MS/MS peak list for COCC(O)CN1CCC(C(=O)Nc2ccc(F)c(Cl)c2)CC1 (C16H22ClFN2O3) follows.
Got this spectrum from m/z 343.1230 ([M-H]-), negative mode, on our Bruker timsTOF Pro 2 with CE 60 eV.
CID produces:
strong (>30%): 144.0026 198.0126
medium (5-30%): 108.0240 255.0738
weak (<5%): 162.0344 212.0301 255.0690
Ion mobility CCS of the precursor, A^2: 187.6
